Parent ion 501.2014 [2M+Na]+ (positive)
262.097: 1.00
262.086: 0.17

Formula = C14H13N3O
Instrument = Bruker timsTOF Pro 2
Collision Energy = 20 eV
Ccs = 207.9
